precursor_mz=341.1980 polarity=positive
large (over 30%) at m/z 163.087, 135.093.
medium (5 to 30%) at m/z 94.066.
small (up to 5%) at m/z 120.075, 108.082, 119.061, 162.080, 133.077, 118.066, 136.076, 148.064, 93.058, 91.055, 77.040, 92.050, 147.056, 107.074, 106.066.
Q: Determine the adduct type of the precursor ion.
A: [M+H]+
Q: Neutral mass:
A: 340.1899
Q: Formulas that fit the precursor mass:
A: C16H33FO2S2 (+0.4 ppm), C19H24N4O2 (+2.3 ppm), C9H22F2N10O2 (+3.5 ppm), C12H29FN6S2 (+8.3 ppm), C17H34Cl2O2 (-8.4 ppm); 37 CHNOPSFCl formulas within 10 ppm
Q: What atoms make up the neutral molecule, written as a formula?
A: C19H24N4O2
Q: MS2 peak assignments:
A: 163.087 C9H11N2O+, 135.093 C8H11N2+, 94.066 C6H8N+
Q: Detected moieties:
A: phenol; aniline nitrogen; urea; benzene ring; pyridine; piperazine
Q: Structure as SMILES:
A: Cc1cc(C)c(NC(=O)N2CCN(c3ccccc3O)CC2)c(C)n1
Q: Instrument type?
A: Bruker timsTOF Pro 2
Q: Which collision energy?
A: 60 eV
Q: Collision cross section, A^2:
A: 191.8
